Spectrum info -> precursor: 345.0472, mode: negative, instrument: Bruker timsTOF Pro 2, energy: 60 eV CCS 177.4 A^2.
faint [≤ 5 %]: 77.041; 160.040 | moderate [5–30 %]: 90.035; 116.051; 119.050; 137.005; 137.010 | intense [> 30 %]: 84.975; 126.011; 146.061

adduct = [M-H]-
fragments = 146.061 C9H8NO-, 126.011 C6H5ClN-, 84.975 C3HOS-
formula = C17H15ClN2O2S
smiles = O=C(Nc1ccccc1Cl)C1CSCN1C(=O)c1ccccc1
